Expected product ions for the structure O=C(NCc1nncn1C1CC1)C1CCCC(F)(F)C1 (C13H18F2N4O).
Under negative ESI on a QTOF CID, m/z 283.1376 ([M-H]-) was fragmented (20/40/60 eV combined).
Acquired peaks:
81.0462(5); 97.0524(28); 137.0828(2); 182.0991(3); 201.0789(2); 223.0999(23); 241.1106(10); 243.1075(2); 243.1258(8); 263.1311(100); 283.1373(13)
Collision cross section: 166.4
